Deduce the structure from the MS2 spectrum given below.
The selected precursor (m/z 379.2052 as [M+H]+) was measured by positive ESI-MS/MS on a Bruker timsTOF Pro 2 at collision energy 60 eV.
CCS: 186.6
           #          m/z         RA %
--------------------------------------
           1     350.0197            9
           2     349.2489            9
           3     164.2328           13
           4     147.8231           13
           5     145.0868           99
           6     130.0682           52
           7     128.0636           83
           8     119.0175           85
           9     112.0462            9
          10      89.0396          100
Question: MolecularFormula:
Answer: C20H30N2O3S
Question: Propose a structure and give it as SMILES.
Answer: CCN(Cc1ccc(C(=O)N(C2CC2)C2CCS(=O)(=O)C2)cc1)C(C)C
Question: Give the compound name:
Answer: N-cyclopropyl-N-(1,1-dioxo-1lambda6-thiolan-3-yl)-4-{[ethyl(propan-2-yl)amino]methyl}benzamide
